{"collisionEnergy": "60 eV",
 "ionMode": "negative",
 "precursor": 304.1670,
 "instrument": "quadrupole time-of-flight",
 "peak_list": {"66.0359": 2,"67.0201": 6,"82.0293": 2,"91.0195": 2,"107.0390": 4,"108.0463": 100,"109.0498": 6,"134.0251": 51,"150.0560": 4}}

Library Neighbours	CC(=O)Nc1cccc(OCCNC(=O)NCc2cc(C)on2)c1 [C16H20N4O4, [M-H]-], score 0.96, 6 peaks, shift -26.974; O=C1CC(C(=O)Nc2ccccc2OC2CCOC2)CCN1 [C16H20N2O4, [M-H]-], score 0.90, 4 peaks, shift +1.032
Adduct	[M-H]-
Formula	C16H23N3O3
Precursor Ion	C16H22N3O3-
Fragments	150.0560 C8H8NO2-; 134.0251 C7H4NO2-; 108.0463 C6H6NO-; 107.0390 C6H5NO-; 67.0201 C4H3O-
Rdbe	7
Smiles	CC(=O)Nc1cccc(OCCNC(=O)NC2CCCC2)c1
